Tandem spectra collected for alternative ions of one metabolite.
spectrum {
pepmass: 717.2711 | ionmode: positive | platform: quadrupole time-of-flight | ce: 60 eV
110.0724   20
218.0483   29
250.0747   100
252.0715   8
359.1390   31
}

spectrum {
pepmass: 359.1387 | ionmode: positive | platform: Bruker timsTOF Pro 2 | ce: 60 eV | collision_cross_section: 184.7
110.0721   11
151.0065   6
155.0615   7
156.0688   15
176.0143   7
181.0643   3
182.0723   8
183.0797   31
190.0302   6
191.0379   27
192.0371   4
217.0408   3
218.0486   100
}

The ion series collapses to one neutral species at 358.1319 from 717.2711 as [2M+H]+, 358.1314 from 359.1387 as [M+H]+.
Neutral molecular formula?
C17H19ClN6O
Annotated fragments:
from the [M+H]+ precursor, 218.0486 C11H9ClN3+; 191.0379 C10H8ClN2+; 151.0065 C7H4ClN2+; 110.0721 C5H8N3+
Can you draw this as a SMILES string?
COC1CC(c2nnc3n2CCC3)N(c2ncc(Cl)c(C)c2C#N)C1
